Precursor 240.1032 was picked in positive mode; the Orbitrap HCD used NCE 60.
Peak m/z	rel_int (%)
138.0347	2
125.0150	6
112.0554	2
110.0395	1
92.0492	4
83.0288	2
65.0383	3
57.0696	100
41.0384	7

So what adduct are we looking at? [M+H]+
Monoisotopic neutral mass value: 239.0958
Which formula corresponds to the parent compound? C12H14FNO3
Which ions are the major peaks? 92.0492 C6H6N+; 57.0696 C4H9+; 41.0384 C3H5+
SMILES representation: CC(C)(C)C(=O)Nc1ccc(F)c(C(=O)O)c1
Putative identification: 5-(2,2-dimethylpropanamido)-2-fluorobenzoic acid
